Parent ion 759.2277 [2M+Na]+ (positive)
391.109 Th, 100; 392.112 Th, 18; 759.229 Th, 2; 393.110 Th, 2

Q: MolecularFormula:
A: C20H20N2O3S
Q: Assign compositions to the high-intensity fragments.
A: 391.109 C20H20N2NaO3S+
Q: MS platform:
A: Bruker timsTOF Pro 2
Q: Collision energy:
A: 20 eV
Q: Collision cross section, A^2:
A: 268.7
